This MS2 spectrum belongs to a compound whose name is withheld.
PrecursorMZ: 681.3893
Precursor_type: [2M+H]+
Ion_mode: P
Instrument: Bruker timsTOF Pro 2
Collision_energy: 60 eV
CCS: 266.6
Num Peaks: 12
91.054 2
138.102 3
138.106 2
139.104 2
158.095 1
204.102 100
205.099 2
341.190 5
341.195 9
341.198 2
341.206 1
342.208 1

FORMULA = C19H24N4O2
SMILES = O=C(O)C1CN(Cc2nnc3n2CCCCC3)CC1c1ccccc1
